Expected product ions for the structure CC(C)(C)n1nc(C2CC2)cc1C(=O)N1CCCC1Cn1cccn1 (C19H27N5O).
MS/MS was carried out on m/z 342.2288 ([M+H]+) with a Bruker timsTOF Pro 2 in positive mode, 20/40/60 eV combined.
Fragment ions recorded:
MEDIUM	77.0393,84.0817 [C5H10N+],274.1924 [C16H24N3O+],342.2292 [C19H28N5O+]
STRONG	135.0561 [C7H7N2O+],218.1294 [C12H16N3O+],286.1676 [C15H20N5O+]
